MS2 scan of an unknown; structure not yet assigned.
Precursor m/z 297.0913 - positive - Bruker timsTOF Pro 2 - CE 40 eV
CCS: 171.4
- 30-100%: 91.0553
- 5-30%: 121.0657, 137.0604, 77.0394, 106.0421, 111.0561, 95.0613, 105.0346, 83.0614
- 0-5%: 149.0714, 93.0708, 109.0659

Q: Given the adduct [M+H]+, what is the neutral mass? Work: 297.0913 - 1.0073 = 296.0840 Da.
Elemental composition C13H16N2O4S (+3.2 ppm, RDBE 7), picked from 48 formulas within 10 ppm.
Formulas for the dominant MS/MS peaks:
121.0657 C8H9O+, loss of C5H8N2O3S
111.0561 C5H7N2O+, loss of C8H10O3S
106.0421 C7H6O+, loss of C6H11N2O3S
105.0346 C7H5O+, loss of C6H12N2O3S
95.0613 C5H7N2+, loss of C8H10O4S
91.0553 C7H7+, loss of C6H10N2O4S
77.0394 C6H5+, loss of C7H12N2O4S; phenyl
Fragment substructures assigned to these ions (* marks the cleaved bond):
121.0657 *c1ccc(OC)c(C)c1
111.0561 *NCCc1cnoc1
91.0553 *c1ccc(*)c(C)c1
Assigned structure COc1ccc(S(=O)(=O)NCCc2cnoc2)cc1C; molecular formula C13H16N2O4S.
